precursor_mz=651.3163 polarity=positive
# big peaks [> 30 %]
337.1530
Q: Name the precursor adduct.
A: [2M+Na]+
Q: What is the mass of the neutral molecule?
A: 314.1630
Q: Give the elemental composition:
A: C18H22N2O3
Q: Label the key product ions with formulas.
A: 337.1530 C18H22N2NaO3+
Q: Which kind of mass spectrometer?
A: Bruker timsTOF Pro 2
Q: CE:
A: 40 eV
Q: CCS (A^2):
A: 259.0
